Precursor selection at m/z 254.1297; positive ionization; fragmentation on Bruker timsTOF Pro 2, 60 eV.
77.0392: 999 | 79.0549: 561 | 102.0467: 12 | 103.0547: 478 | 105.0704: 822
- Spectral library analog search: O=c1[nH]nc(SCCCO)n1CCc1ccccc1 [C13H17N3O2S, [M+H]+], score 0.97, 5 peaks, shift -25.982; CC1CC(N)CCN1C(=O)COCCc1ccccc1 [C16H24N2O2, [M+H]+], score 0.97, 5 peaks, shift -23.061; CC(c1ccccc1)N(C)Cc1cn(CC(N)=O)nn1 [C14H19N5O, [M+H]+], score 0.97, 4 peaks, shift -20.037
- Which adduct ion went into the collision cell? [M+H]+
- MONOISOTOPIC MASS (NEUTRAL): 253.1215
- Possible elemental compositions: C7H17ClFN7 (+2.5 ppm), C15H15N3O (+3.6 ppm), C14H20ClNO (-3.6 ppm), C7H19N5O3S (+6.2 ppm), C8H12FN9 (+9.7 ppm); 12 CHNOPSFCl formulas within 10 ppm
- Suggest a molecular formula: C15H15N3O
- Major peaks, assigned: 105.0704 C8H9+; 103.0547 C8H7+; 79.0549 C6H7+; 77.0392 C6H5+
- Characteristic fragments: 77.0392 = phenyl
- Structure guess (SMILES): C=C(C)c1nc(C#N)c(NCc2ccc(C)cc2)o1
- What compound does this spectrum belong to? 5-{[(4-methylphenyl)methyl]amino}-2-(prop-1-en-2-yl)-1,3-oxazole-4-carbonitrile
